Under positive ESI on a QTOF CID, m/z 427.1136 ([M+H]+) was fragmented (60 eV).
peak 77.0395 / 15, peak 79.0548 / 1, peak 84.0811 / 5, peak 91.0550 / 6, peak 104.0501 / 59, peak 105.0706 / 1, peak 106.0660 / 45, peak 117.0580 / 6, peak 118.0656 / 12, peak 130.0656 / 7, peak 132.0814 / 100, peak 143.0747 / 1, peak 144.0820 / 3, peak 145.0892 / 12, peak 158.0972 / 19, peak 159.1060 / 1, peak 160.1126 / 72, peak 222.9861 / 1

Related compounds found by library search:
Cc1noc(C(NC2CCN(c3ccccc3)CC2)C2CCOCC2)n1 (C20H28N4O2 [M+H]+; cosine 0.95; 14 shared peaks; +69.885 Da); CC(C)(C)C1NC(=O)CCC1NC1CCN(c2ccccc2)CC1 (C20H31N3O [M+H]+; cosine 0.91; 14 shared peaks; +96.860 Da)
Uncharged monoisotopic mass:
426.1055
What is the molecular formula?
C21H23BrN4O
Annotate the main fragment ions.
160.1126 C11H14N+; 132.0814 C9H10N+; 104.0501 C7H6N+
Predicted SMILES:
CN(Cc1nc(-c2cccc(Br)c2)no1)C1CCN(c2ccccc2)CC1
